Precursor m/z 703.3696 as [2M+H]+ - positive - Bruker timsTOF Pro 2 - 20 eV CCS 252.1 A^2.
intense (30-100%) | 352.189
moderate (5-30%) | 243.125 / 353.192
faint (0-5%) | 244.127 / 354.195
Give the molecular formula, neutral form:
C18H21N7O
Which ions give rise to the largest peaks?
352.189 C18H22N7O+, 243.125 C13H15N4O+
Present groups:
amide; pyridine; pyrrolidine; imidazole
Give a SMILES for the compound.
Cn1cnc2cc(C(=O)N3CCCC3Cn3cc(C4CC4)nn3)cnc21
